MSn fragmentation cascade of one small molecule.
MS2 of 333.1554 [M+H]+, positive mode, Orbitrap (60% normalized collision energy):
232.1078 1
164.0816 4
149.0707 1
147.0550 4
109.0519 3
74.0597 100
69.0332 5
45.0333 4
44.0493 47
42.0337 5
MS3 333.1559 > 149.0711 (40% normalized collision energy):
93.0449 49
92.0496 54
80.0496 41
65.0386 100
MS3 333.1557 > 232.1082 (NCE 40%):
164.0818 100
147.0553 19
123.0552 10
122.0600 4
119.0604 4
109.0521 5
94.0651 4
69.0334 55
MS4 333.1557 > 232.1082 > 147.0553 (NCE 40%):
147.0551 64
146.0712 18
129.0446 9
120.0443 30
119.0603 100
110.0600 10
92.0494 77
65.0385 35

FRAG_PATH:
C16H21N4O4+ -(C8H12N2O3)-> C8H9N2O+
C16H21N4O4+ -(C4H7NO2)-> C12H14N3O2+ -(C4H7NO)-> C8H7N2O+
Question: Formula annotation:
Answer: C16H20N4O4
Question: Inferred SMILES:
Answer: O(Cc1noc(C2CC2)n1)c1ccc(NC(=O)C(N)COC)cc1
